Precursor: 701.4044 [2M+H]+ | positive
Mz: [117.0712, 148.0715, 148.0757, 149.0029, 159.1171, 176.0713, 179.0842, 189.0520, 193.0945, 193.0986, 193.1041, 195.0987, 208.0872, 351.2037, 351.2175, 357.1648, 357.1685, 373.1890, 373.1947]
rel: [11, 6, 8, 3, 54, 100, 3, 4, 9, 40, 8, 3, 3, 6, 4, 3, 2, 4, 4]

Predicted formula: C22H26N2O2. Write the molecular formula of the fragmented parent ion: C44H53N4O4+. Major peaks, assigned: 193.0986 C10H13N2O2+, 176.0713 C10H10NO2+, 159.1171 C12H15+, 148.0757 C9H10NO+, 117.0712 C9H9+. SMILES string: CC1CCCc2ccccc2C1NC(=O)CNC(=O)Cc1ccccc1. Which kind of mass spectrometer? Bruker timsTOF Pro 2. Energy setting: 40 eV. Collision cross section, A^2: 261.1.
